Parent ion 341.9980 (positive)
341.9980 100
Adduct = [M+H]+
Neutral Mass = 340.9912
Formula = C14H8BrN5O
Smiles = Brc1ccc(-c2nc(-c3ccc4nncn4c3)no2)cc1
Name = 5-(4-BROMOPHENYL)-3-{[1,2,4]TRIAZOLO[4,3-A]PYRIDIN-6-YL}-1,2,4-OXADIAZOLE
Instrument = Orbitrap ID-X
Collision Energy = NCE 20%
